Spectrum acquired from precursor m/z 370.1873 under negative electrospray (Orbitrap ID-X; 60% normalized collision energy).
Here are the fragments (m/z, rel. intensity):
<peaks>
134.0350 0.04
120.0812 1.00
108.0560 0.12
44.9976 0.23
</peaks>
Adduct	[M+HCOO]-
Formula	C18H23N5O
Fragments	120.0812 C8H10N-; 108.0560 C5H6N3-
Rdbe	10
Smiles	Cc1cc(C)cc(NC(=O)N(C)C2CN(c3ccc(C)nn3)C2)c1
